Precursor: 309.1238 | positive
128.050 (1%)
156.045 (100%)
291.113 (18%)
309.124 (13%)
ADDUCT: [M+H]+
NEUTRAL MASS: 308.1161
CANDIDATE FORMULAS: C18H16N2O3 (+1.4 ppm), C15H17FN2O4 (-2.3 ppm), C10H21ClN6OS (-6.8 ppm); 44 CHNOPSFCl formulas within 10 ppm
FORMULA: C18H16N2O3
FRAGMENTS: 291.113 C18H15N2O2+, 156.045 C10H6NO+
SMILES: COc1ccc(NC(=O)c2cccc3cccnc23)cc1OC
NAME: N-(3,4-dimethoxyphenyl)quinoline-8-carboxamide
INSTRUMENT: Bruker timsTOF Pro 2
COLLISION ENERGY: 20 eV
CCS: 176.4
